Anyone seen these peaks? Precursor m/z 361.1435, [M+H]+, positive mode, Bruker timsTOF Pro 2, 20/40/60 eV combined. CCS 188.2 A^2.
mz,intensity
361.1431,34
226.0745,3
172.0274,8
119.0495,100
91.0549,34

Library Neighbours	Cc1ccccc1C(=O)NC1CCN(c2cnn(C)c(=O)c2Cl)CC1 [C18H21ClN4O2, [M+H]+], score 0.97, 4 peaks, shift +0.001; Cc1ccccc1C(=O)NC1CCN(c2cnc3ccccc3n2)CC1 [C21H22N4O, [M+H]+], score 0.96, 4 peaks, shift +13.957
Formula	C18H21ClN4O2
Smiles	c1(C)ccc(C(=O)NC2CCN(c3cnn(C)c(=O)c3Cl)CC2)cc1
